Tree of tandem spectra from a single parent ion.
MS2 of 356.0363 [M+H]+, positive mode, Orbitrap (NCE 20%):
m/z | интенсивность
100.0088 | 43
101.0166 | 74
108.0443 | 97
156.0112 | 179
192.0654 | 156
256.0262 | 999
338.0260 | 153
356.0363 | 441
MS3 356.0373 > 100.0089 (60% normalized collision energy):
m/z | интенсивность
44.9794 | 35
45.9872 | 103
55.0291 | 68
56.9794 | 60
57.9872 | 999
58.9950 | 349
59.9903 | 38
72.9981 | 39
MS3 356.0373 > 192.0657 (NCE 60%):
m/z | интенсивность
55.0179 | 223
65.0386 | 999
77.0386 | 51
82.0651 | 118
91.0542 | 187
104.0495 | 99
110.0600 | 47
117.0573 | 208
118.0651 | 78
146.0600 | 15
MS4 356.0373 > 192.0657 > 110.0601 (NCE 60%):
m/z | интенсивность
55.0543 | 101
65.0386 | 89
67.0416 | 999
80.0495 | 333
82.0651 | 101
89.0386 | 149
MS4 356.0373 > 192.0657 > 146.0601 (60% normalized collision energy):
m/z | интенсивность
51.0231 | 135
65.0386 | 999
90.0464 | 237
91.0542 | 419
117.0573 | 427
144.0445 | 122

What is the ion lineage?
C13H14N3O5S2+ -(C10H10NO5S)-> C3H4N2S+
C13H14N3O5S2+ -(C3H4N2O2S2)-> C10H10NO3+ -(CH2O2)-> C9H8NO+
1. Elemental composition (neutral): C13H13N3O5S2
2. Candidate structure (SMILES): O=C(O)CCC(=O)Nc1ccc(S(=O)(=O)Nc2nccs2)cc1
3. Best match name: succinylsulfathiazole
